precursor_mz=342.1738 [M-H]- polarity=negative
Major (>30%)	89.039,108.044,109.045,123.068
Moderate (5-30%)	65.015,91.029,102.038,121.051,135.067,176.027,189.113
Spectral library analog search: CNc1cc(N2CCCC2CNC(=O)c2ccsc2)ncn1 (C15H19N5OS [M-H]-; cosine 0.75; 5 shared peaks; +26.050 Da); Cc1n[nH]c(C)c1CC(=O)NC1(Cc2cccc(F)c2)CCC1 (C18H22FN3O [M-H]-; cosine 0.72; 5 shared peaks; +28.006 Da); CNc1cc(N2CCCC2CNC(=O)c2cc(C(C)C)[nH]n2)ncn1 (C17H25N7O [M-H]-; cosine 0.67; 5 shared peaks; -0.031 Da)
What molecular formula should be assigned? C18H22FN5O
Formula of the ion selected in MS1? C18H21FN5O-
Functional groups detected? amide, benzene ring, pyrrolidine, pyrimidine, aryl fluoride
What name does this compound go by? 5-fluoro-2-methyl-N-({1-[6-(methylamino)pyrimidin-4-yl]pyrrolidin-2-yl}methyl)benzamide
Compound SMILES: CNc1cc(N2CCCC2CNC(=O)c2cc(F)ccc2C)ncn1
Which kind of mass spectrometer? Bruker timsTOF Pro 2
CE: 60 eV
Collision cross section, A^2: 183.5
